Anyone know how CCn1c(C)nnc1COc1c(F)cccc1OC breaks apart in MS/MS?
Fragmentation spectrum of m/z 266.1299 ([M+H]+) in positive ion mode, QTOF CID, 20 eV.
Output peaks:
m_z: 97.064 h: 52
m_z: 124.088 h: 124
m_z: 125.096 h: 1000
m_z: 214.098 h: 23
m_z: 246.124 h: 232
m_z: 266.130 h: 202
CCS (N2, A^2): 156.4
